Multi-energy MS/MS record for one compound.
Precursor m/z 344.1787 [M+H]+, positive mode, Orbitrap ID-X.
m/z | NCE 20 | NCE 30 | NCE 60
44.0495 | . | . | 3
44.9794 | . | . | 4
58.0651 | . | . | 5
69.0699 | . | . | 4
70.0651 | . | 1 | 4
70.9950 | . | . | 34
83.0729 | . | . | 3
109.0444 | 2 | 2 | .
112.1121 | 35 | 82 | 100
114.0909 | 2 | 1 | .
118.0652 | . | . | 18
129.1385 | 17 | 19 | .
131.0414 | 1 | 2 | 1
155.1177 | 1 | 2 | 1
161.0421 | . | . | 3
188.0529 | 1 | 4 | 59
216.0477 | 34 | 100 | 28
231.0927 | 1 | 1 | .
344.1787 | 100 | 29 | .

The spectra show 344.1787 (C19H26N3OS+) as the strongest signal at low energy, with 112.1121 (C7H14N+) taking its place at high energy.
Question: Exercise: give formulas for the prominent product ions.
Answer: 216.0477 C12H10NOS+, 188.0529 C11H10NS+, 129.1385 C7H17N2+, 112.1121 C7H14N+
Question: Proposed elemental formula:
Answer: C19H25N3OS
Question: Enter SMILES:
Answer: C(=O)(Cc1csc(-c2ccc(C)cc2)n1)NCC1CCN(C)CC1
